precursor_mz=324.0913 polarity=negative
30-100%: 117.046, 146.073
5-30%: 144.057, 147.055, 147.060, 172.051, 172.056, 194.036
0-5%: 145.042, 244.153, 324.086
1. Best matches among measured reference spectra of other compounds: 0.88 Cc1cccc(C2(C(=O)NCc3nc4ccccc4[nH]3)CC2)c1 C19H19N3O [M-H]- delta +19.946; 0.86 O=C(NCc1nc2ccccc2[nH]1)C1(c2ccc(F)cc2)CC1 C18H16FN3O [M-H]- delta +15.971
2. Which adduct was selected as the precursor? [M-H]-
3. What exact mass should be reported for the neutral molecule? 325.0982
4. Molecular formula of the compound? C18H16ClN3O
5. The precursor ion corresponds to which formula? C18H15ClN3O-
6. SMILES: c12ccccc1[nH]c(CNC(=O)C1(c3ccc(Cl)cc3)CC1)n2
7. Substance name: N-[(1H-1,3-benzodiazol-2-yl)methyl]-1-(4-chlorophenyl)cyclopropane-1-carboxamide
8. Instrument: Bruker timsTOF Pro 2
9. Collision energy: 40 eV
10. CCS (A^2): 180.7
